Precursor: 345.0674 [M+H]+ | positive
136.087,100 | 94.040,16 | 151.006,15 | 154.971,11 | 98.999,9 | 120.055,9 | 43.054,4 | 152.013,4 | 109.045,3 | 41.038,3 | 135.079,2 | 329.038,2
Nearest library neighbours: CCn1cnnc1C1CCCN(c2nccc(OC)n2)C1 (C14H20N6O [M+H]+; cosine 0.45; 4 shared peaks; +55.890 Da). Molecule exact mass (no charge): 344.0611. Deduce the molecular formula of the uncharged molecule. C15H13ClN6S. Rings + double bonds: 12. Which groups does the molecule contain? benzene ring, pyrazole, aryl chloride. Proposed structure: CC(C)c1cc(-c2nnc3sc(-c4ccccc4Cl)nn23)n[nH]1. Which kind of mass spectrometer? Orbitrap ID-X. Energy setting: NCE 60%.
